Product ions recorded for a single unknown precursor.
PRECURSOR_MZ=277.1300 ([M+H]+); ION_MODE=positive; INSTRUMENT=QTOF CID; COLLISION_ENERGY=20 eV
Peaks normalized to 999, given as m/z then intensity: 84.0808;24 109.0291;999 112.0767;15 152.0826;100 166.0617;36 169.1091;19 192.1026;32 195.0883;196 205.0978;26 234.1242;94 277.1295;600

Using [M+H]+, the arithmetic 277.1300 - 1.0073 gives 276.1227 Da for M.
Only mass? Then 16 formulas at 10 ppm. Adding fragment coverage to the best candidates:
C8H19F3N4OS -1.6 ppm, 91%
C13H16N4O3 +1.7 ppm, 100%
C10H17FN4O4 -2.4 ppm, 85%
C11H21N2O4P -4.2 ppm, 96%
C8H17ClN8O +4.8 ppm, 100%
Equal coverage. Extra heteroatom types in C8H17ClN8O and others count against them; C13H16N4O3 stands (+1.7 ppm, RDBE 8).
Fragment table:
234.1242 C12H16N3O2+, loss of isocyanic acid (CHNO)
195.0883 C8H11N4O2+, loss of C5H6O
192.1026 C11H14NO2+, loss of C2H3N3O
166.0617 C7H8N3O2+, loss of C6H9NO
152.0826 C7H10N3O+, loss of C6H7NO2
109.0291 C6H5O2+, loss of C7H12N4O
Annotation: Cc1occc1C(=O)N1CCCC(c2nnc(N)o2)C1, C13H16N4O3
